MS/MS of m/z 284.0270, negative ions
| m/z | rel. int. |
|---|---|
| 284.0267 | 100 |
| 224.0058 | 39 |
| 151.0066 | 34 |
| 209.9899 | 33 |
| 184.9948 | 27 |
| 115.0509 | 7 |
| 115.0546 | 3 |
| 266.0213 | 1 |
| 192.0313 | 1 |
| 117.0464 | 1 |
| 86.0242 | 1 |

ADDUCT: [M-H]-
NEUTRAL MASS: 285.0339
CANDIDATE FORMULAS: C19H8ClN (-0.9 ppm), C11H12ClN3O2S (+1.4 ppm), C7H12ClN3O7 (-7.4 ppm); 45 CHNOPSFCl formulas within 10 ppm
FORMULA: C11H12ClN3O2S
SMILES: c1cccc(Cl)c1-c1nnc(NCC(O)CO)s1
NAME: 3-{[5-(2-chlorophenyl)-1,3,4-thiadiazol-2-yl]amino}propane-1,2-diol
INSTRUMENT: Bruker timsTOF Pro 2
COLLISION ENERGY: 20/40/60 eV combined
CCS: 162.7
